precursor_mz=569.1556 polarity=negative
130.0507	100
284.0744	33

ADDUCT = [2M-H]-
NEUTRAL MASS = 285.0813
FORMULA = C13H13F2NO4
FRAGMENTS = 284.0744 C13H12F2NO4-, 130.0507 C5H8NO3-
SMILES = O=C(O)C1CN(C(=O)Cc2c(F)cccc2F)CCO1
INSTRUMENT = Bruker timsTOF Pro 2
COLLISION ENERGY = 40 eV
CCS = 236.0
